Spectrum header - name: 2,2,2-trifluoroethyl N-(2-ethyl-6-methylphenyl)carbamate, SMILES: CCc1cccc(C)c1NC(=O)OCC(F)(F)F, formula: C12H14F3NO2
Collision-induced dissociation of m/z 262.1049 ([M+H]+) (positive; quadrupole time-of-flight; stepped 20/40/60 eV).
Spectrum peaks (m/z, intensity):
162.092:100 91.055:66 134.097:48 106.066:26 134.060:22 77.039:14 117.071:14 144.081:13 262.106:9 79.054:8 103.055:7 104.062:7 115.056:5 118.066:4 234.074:4
Ion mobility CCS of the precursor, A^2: 151.8
